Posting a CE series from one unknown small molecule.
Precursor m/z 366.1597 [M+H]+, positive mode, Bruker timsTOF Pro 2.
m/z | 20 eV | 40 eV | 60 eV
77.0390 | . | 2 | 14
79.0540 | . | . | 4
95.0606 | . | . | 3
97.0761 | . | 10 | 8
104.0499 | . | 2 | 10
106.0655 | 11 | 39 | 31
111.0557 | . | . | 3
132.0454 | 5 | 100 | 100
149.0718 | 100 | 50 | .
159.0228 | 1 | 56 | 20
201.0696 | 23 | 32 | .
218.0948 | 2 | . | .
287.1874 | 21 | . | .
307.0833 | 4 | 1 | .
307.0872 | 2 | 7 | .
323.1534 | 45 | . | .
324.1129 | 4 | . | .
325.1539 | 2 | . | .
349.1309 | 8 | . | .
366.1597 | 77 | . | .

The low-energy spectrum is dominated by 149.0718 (C8H9N2O+), the high-energy spectrum by 132.0454 (C8H6NO+).
formula	C16H23N5O3S
smiles	O=S(=O)(NCc1cccc(NC(N)=O)c1)c1c(C)nn(C(C)C)c1C
